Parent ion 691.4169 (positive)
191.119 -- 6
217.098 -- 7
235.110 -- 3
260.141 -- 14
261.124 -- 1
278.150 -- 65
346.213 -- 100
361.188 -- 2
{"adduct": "[2M+H]+", "neutral_mass": "345.2052", "formula": "C19H27N3O3", "groups": "urea, pyridine, piperidine", "smiles": "O=C(NCCOC1CCCC1)N1CC2CC(C1)c1cccc(=O)n1C2", "instrument": "Bruker timsTOF Pro 2", "collision_energy": "stepped 20/40/60 eV", "ccs": "258.6"}
